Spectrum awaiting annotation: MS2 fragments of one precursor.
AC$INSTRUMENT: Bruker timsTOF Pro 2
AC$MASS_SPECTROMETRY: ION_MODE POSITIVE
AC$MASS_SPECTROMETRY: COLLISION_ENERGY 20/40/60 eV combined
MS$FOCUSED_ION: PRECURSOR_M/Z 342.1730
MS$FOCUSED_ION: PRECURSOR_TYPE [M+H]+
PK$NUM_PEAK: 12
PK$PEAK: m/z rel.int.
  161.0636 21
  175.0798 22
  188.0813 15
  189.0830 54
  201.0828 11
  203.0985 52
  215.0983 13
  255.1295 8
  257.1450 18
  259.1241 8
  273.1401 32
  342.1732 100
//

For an [M+H]+ ion, the uncharged species has mass 342.1730 - 1.0073 = 341.1657 Da.
37 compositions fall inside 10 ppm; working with C18H20FN5O (+1.6 ppm; RDBE 11).
Product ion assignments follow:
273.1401 C16H18FN2O+, loss of C2H3N3
257.1450 C16H18FN2+, loss of C2H3N3O
203.0985 C12H12FN2+, loss of C6H9N3O
189.0830 C11H10FN2+, loss of C7H11N3O
161.0636 C10H8FN+, loss of C8H13N4O
Matched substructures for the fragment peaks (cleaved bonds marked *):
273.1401 *CC1(O)CCCN(c2cc(C)nc3ccc(F)cc23)C1
257.1450 *CC1(*)CCCN(c2cc(C)nc3ccc(F)cc23)C1
161.0636 *c1cc(C)nc2ccc(F)cc12
Our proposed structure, Cc1cc(N2CCCC(O)(Cn3ccnn3)C2)c2cc(F)ccc2n1, matches the formula C18H20FN5O.
